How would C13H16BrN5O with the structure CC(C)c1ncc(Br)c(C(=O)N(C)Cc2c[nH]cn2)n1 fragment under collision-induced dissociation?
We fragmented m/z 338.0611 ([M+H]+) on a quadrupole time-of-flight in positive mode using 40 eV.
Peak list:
small: 129.9282 131.9447 201.0016 213.1138 230.0313 | medium: 156.9401 | large: 81.0457 198.9870 240.0140 258.0246
CCS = 174.5
